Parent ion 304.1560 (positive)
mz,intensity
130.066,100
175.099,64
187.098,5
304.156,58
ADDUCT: [M+H]+
FORMULA: C18H17N5
FRAGMENTS: 187.098 C10H11N4+, 175.099 C9H11N4+, 130.066 C9H8N+
SMILES: Cn1cnnc1-c1cccc(NCc2cccc3cc[nH]c23)c1
INSTRUMENT: Bruker timsTOF Pro 2
COLLISION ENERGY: 20 eV
CCS: 167.8
